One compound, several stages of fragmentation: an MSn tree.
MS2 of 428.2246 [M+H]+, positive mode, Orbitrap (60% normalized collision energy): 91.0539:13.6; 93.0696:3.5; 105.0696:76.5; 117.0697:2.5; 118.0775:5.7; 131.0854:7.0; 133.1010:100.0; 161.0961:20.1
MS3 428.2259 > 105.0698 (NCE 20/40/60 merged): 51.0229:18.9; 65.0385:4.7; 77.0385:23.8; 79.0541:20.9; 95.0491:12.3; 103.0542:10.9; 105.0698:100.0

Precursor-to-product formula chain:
C25H34NO3S+ -(C17H25NO3S)-> C8H9+
1. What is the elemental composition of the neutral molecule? C25H33NO3S
2. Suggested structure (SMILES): CC(C)c1ccc(CN(C(=O)c2ccc(C(C)(C)C)cc2)C2CCS(=O)(=O)C2)cc1
